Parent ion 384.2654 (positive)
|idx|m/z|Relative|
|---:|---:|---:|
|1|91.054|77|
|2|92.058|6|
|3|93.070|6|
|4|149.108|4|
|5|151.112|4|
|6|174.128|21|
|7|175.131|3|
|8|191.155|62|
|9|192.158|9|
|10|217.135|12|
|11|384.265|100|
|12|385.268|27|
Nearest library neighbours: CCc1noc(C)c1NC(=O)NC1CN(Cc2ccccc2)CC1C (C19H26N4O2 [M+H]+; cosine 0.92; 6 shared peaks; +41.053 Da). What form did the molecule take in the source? [M+H]+. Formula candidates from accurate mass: C23H33N3O2 (+2.2 ppm), C20H37N3O2S (-6.6 ppm), C16H38FN5S2 (+7.5 ppm), C17H38ClN3O4 (+7.9 ppm), C17H38FN3O3S (-9.6 ppm); 33 CHNOPSFCl formulas within 10 ppm. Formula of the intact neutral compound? C23H33N3O2. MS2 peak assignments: 217.135 C13H17N2O+, 191.155 C12H19N2+, 174.128 C12H16N+, 151.112 C10H15O+, 149.108 C9H13N2+, 93.070 C7H9+, 91.054 C7H7+. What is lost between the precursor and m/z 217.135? C10H17NO. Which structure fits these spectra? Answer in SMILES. CC1CC(NC(=O)NC23CC4CC(CC(O)(C4)C2)C3)CN1Cc1ccccc1. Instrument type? Bruker timsTOF Pro 2. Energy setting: 20/40/60 eV combined. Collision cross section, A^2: 195.7.
